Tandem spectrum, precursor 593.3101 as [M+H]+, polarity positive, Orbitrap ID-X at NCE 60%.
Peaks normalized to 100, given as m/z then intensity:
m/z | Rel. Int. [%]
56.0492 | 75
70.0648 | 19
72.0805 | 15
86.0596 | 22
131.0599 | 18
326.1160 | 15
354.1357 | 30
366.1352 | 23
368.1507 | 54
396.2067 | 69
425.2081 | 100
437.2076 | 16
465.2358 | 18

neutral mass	592.3023
precursor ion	C32H37N10O2+
fragments	437.2076 C26H25N6O+, 425.2081 C25H25N6O+, 368.1507 C22H18N5O+, 366.1352 C22H16N5O+, 354.1357 C21H16N5O+, 86.0596 C4H8NO+, 70.0648 C4H8N+, 56.0492 C3H6N+
formula	C32H36N10O2
rdbe	20
groups	amide; tertiary amine; aniline nitrogen; benzene ring; piperazine; imidazole
name	Targapremir-210
smiles	CN1CCN(c2ccc3nc(-c4ccc5nc(-c6cccc(OCCCC(=O)NCCCN=[N+]=[N-])c6)[nH]c5c4)[nH]c3c2)CC1
